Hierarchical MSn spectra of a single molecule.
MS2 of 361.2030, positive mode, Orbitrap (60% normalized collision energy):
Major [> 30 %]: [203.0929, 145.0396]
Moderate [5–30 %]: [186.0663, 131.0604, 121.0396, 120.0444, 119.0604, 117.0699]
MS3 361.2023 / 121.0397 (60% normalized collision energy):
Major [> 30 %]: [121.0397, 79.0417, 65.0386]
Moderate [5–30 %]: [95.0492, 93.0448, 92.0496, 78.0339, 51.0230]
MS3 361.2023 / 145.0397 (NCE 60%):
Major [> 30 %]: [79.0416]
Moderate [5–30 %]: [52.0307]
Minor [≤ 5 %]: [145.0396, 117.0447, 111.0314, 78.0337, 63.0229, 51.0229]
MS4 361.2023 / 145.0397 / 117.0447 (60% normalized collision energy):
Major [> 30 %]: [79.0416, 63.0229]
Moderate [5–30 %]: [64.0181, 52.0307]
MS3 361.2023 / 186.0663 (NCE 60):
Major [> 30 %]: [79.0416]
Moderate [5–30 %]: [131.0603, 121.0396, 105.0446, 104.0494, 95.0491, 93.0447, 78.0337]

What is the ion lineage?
C22H25N4O+, minus C12H17N gives C10H8N3O+
{"adduct": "[M+H]+", "formula": "C22H24N4O", "smiles": "Cc1c(C(=O)NC(C)c2ccc3c(c2)CCCC3)cnn1-c1ccncc1"}
